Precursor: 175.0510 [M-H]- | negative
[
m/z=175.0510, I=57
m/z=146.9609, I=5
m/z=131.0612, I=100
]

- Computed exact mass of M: 176.0586
- Formula: C9H8N2O2
- Proposed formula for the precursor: C9H7N2O2-
- Top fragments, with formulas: 131.0612 C8H7N2-
- Double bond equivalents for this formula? 7
- Compound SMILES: Cc1nc2ccc(C(=O)O)cc2[nH]1
- Instrument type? Orbitrap ID-X
- Which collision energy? NCE 20
